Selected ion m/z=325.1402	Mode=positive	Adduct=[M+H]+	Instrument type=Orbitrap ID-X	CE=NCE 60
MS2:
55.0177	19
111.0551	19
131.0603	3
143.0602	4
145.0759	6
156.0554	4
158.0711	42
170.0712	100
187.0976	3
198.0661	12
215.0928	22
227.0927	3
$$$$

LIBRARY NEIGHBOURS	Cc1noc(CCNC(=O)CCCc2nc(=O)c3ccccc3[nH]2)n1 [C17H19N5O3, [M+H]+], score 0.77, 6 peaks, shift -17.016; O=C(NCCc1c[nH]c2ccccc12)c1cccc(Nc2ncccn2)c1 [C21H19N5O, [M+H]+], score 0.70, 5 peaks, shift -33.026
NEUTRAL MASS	324.1335
FORMULA	C16H16N6O2
RDBE	12
SMILES	Cc1noc(CCN2CC(O)=C(c3nc4ccccc4[nH]3)C2=N)n1
